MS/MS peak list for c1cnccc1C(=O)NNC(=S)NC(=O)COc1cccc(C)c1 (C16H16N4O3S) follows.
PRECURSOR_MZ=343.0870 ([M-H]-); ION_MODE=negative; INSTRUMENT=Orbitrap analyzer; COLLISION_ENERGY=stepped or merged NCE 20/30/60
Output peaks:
57.9750;26 CNS-|90.0341;17 C6H4N-|107.0495;42 C7H7O-|118.0403;15 C6H4N3-|131.0605;44|136.0507;29 C6H6N3O-|146.0350;20|178.0069;48 C7H4N3OS-|189.0659;48|202.0486;16|309.0980;100|343.0855;19 C16H15N4O3S-
